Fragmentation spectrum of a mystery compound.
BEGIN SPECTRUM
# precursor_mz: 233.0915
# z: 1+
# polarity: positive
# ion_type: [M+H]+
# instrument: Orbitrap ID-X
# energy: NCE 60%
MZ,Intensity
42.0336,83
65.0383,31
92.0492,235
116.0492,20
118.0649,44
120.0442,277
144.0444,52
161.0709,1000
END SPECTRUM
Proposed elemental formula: C12H12N2O3
Notes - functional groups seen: carboxylic acid; benzene ring; pyrimidine
Annotation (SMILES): Cc1nc2ccccc2c(=O)n1C(C)C(=O)O
Assigned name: 2-(2-methyl-4-oxoquinazolin-3(4H)-yl)propanoic acid
